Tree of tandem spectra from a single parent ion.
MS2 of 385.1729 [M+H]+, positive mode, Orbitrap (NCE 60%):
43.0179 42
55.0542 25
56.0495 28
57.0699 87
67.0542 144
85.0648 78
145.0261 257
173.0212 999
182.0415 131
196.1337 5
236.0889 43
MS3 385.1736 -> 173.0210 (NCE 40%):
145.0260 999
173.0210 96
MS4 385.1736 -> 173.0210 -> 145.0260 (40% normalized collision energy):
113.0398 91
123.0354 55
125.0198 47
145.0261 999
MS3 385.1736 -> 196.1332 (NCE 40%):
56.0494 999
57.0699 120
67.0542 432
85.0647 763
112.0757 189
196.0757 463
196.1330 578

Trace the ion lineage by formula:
C19H24F3N2O3+ -(C11H20N2O2)-> C8H4F3O+ -(CO)-> C7H4F3+
C19H24F3N2O3+ -(C8H6F3NO)-> C11H18NO2+
1. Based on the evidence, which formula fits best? C19H23F3N2O3
2. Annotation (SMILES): O=C(NC1CCN(C(=O)c2ccccc2C(F)(F)F)CC1)C1CCOCC1
